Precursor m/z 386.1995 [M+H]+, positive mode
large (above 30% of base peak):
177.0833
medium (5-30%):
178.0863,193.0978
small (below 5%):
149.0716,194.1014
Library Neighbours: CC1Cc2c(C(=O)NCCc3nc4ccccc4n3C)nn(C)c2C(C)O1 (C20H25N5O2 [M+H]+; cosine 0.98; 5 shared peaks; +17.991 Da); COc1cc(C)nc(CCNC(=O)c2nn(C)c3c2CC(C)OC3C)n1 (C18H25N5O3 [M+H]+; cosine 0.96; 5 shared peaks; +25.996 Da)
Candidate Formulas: C21H28N3O2P (+0.8 ppm), C20H24FN5O2 (+2.1 ppm), C18H32N3O2PS (-7.9 ppm), C12H25F2N7O5 (+9.6 ppm); 57 CHNOPSFCl formulas within 10 ppm
Formula: C20H24FN5O2
Fragments: 193.0978 C10H13N2O2+; 177.0833 C10H10FN2+
Smiles: CC1Cc2c(C(=O)NCCc3nc4c(F)cccc4n3C)nn(C)c2C(C)O1
Instrument: Bruker timsTOF Pro 2
Collision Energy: 40 eV
Ccs: 196.1
